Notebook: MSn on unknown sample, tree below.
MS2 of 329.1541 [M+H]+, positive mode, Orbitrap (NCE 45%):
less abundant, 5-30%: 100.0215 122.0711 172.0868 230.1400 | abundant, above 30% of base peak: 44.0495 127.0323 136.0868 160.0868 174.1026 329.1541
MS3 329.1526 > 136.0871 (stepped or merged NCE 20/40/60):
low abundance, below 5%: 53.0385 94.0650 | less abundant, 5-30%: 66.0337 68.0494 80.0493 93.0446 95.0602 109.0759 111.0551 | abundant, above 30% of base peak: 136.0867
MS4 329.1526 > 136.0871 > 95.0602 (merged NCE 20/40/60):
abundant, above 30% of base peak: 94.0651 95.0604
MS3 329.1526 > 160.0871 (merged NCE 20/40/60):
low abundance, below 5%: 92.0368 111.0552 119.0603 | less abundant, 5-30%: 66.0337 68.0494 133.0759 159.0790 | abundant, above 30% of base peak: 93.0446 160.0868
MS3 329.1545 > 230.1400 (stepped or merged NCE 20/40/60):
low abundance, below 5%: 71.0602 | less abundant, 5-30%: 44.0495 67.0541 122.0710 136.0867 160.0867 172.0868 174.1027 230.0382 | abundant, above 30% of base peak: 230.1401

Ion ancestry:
C16H21N6S+ -(C9H11N3S)-> C7H10N3+ -(C2H3N)-> C5H7N2+
C16H21N6S+ -(C7H11N3S)-> C9H10N3+
Based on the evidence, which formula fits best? C16H20N6S. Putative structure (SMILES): Cc1ccnc(N2CC3CN(c4nc(C5CC5)ns4)CC3C2)n1. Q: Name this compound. 2-[5-(3-cyclopropyl-1,2,4-thiadiazol-5-yl)-octahydropyrrolo[3,4-c]pyrrol-2-yl]-4-methylpyrimidine.
